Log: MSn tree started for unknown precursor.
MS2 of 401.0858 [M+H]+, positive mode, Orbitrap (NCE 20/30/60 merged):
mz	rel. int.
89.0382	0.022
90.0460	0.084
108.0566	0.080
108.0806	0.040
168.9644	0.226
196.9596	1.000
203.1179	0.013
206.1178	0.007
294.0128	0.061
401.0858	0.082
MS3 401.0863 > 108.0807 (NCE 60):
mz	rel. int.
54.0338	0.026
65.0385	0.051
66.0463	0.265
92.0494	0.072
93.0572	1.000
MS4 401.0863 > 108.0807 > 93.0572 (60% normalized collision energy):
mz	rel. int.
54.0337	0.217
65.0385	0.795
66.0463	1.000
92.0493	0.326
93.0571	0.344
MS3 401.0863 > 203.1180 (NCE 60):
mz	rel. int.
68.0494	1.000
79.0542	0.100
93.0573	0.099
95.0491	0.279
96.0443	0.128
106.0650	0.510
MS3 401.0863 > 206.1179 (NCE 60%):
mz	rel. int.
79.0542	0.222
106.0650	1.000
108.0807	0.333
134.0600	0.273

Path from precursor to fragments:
C20H22BrN2O2+ -(C13H12BrNO2)-> C7H10N+ -(CH3)-> C6H7N+
C20H22BrN2O2+ -(C8H7BrO)-> C12H15N2O+
FORMULA	C20H21BrN2O2
SMILES	Cc1ccc(Br)c(C(=O)N2CCC(C(=O)N(C)c3ccccc3)C2)c1
